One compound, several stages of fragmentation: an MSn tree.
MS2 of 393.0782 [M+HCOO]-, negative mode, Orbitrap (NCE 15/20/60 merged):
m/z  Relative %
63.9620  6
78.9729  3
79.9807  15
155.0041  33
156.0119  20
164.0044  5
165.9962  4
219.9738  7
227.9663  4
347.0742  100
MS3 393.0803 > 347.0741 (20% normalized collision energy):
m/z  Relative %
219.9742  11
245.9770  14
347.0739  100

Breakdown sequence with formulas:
C14H21N2O7S2- -(CH2O2)-> C13H19N2O5S2-
Q: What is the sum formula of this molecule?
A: C13H20N2O5S2
Q: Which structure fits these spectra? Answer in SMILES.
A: COC1CC(NS(=O)(=O)c2cccc(S(N)(=O)=O)c2)C1(C)C
